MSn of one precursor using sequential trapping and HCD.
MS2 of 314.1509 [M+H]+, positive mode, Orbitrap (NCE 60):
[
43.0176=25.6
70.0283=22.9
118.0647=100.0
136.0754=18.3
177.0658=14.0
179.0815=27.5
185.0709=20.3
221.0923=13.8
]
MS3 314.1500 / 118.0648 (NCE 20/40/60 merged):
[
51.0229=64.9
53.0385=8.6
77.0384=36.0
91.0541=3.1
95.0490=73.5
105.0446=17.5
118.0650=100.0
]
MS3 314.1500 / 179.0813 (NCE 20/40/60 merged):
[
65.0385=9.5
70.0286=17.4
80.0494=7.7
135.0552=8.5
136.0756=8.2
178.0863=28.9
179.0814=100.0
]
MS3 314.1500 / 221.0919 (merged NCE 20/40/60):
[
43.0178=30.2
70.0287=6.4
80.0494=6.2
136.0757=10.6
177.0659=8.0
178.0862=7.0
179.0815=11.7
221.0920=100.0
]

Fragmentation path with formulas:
C17H20N3O3+, minus C8H9NO gives C9H11N2O2+
C17H20N3O3+, minus C6H7N gives C11H13N2O3+
State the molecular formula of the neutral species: C17H19N3O3
Structure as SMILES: CC(=O)c1c(N2CCOCC2)nc(=O)n(-c2ccccc2)c1C
